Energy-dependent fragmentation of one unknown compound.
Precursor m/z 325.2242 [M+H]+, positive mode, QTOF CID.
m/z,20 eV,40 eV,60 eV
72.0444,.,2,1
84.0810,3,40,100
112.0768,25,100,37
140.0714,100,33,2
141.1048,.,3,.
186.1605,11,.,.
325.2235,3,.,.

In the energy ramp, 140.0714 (C7H10NO2+) starts as the base peak and 84.0810 (C5H10N+) ends as it.
Formula: C16H28N4O3
Name: N,N,3,3-tetramethyl-4-[2-(2-oxopiperidin-1-yl)acetyl]piperazine-1-carboxamide
Smiles: CN(C)C(=O)N1CCN(C(=O)CN2CCCCC2=O)C(C)(C)C1
